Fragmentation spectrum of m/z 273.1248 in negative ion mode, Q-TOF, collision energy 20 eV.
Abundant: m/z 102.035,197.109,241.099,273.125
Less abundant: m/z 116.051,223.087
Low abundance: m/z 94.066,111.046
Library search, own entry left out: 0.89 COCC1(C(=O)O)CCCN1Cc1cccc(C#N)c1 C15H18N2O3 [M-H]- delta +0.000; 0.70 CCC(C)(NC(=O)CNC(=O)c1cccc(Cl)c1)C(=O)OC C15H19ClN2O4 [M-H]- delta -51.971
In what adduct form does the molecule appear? [M-H]-
Molecular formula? C15H18N2O3
Label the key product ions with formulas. 241.099 C14H13N2O2-; 223.087 C14H11N2O-; 197.109 C13H13N2-; 116.051 C8H6N-; 102.035 C7H4N-
Structure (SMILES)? COCC1(C(=O)O)CCCN1Cc1ccc(C#N)cc1
